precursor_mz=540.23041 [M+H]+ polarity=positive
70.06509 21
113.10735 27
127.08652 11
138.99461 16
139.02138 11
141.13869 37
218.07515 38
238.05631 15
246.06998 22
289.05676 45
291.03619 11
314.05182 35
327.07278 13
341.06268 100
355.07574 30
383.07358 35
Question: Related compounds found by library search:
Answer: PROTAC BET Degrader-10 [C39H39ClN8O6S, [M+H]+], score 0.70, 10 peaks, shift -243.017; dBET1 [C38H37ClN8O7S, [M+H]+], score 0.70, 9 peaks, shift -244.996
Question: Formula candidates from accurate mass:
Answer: C27H34ClN7OS (-0.5 ppm), C25H38N3O6PS (+2.3 ppm), C20H36F2N7O4PS (-4.4 ppm), C27H39ClFN3OS2 (+4.5 ppm); 182 CHNOPSFCl formulas within 5 ppm
Question: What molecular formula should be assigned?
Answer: C27H34ClN7OS
Question: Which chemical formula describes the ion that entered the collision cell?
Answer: C27H35ClN7OS+
Question: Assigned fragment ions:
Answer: 341.06268 C17H14ClN4S+, 289.05676 C15H14ClN2S+, 218.07515 C11H12N3S+
Question: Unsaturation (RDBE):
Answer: 14
Question: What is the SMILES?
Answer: Cc1sc2c(c1C)C(c1ccc(Cl)cc1)=NC(CC(=O)NCCCN1CCN(C)CC1)c1nnc(C)n1-2
Question: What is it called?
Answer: JQ-35, (S)-
Question: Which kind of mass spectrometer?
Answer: Orbitrap ID-X
Question: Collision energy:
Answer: 60% (normalized)
